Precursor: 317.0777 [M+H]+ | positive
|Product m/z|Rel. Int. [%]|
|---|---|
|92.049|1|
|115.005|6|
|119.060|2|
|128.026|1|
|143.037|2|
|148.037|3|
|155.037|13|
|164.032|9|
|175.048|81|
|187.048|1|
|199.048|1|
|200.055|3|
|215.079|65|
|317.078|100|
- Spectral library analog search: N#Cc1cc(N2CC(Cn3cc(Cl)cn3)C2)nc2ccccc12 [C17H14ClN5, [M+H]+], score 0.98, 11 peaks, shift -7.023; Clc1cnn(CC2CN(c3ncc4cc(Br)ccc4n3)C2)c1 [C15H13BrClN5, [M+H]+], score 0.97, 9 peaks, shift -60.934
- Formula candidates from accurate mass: C13H12ClF3N4 (+0.5 ppm), C12H16ClF3O4 (+4.8 ppm), C9H13FN8S2 (+4.9 ppm); 34 CHNOPSFCl formulas within 5 ppm
- Formula: C13H12ClF3N4
- Fragment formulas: 215.079 C10H10F3N2+, 175.048 C7H6F3N2+, 155.037 C7H8ClN2+, 115.005 C4H4ClN2+
- Degree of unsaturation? 8
- Inferred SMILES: FC(F)(F)c1ccc(N2CC(Cn3cc(Cl)cn3)C2)nc1
- Can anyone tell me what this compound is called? 2-{3-[(4-chloro-1H-pyrazol-1-yl)methyl]azetidin-1-yl}-5-(trifluoromethyl)pyridine
- Instrument: Orbitrap ID-X
- Energy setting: merged NCE 20/45/60
